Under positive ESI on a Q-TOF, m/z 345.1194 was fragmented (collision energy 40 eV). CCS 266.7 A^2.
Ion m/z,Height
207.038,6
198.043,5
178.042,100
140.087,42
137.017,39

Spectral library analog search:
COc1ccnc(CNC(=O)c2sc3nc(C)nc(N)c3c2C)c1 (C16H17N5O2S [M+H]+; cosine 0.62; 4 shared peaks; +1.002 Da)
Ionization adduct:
[M+H]+
So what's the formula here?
C17H17FN4OS
SMILES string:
Cc1nnc(SCC(=O)N(C)Cc2ccccc2F)c(C#N)c1C
